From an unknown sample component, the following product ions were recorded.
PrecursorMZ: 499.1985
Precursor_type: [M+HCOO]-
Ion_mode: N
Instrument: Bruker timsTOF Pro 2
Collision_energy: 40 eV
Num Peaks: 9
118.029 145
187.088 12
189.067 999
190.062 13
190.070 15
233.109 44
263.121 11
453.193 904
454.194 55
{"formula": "C27H26N4O3", "smiles": "CCNC(=O)c1cccc(NC(=O)c2cn(Cc3ccccc3)nc2-c2cccc(OC)c2)c1"}
